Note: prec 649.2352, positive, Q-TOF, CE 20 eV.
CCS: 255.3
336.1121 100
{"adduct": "[2M+Na]+", "neutral_mass": "313.1227", "formula": "C17H16FN3O2", "fragments": "336.1121 C17H16FN3NaO2+", "rdbe": "11"}
